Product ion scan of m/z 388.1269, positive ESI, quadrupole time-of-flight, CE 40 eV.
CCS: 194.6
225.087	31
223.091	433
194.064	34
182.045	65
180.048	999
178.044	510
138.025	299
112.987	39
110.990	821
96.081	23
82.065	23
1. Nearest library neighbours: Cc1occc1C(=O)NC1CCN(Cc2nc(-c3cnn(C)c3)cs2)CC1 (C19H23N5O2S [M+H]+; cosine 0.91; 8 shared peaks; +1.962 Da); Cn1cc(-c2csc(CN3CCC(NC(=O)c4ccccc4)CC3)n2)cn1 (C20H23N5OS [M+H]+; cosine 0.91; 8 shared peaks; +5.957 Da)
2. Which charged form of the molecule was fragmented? [M+H]+
3. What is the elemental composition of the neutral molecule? C18H21N5OS2
4. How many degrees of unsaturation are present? 11
5. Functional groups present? amide, tertiary amine, piperidine, thiophene, pyrazole, thiazole
6. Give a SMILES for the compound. Cn1cc(-c2csc(CN3CCC(NC(=O)c4ccsc4)CC3)n2)cn1
7. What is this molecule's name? N-(1-{[4-(1-methyl-1H-pyrazol-4-yl)-1,3-thiazol-2-yl]methyl}piperidin-4-yl)thiophene-3-carboxamide
